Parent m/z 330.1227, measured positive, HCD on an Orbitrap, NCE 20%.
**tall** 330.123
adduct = [M+H]+
formula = C12H19N5O4S
